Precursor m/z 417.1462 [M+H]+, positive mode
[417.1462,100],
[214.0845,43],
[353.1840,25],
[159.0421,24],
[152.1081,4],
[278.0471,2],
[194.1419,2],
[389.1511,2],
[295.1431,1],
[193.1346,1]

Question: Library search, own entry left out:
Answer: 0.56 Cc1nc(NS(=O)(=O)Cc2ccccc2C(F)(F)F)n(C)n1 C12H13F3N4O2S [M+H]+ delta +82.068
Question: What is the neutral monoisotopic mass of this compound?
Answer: 416.1381
Question: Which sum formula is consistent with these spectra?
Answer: C19H23F3N2O3S
Question: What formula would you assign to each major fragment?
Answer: 159.0421 C8H6F3+
Question: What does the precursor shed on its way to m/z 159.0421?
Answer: C11H18N2O3S
Question: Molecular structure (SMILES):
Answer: C1CC(=O)N(C2CC2)C2CCN(S(=O)(=O)Cc3cccc(C(F)(F)F)c3)CC12
Question: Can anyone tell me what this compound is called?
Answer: 1-cyclopropyl-6-{[3-(trifluoromethyl)phenyl]methanesulfonyl}-decahydro-1,6-naphthyridin-2-one
Question: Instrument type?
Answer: Bruker timsTOF Pro 2
Question: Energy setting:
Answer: 20 eV
Question: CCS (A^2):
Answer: 191.2
